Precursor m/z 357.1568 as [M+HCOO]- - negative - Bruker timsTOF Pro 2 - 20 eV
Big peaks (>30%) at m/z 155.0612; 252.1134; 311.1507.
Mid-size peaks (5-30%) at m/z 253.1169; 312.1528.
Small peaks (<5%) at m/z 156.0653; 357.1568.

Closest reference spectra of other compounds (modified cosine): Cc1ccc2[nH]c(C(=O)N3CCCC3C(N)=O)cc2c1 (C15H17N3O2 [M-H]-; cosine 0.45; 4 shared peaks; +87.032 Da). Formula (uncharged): C17H20N4O2. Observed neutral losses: CH2O2 (formic acid from the adduct) to 311.1507. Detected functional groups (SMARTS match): amide; alcohol; tertiary amine; nitrile; pyridine; piperidine. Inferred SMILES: N#Cc1c(CN2CCCC(O)(CC(N)=O)C2)cn2ccccc12.
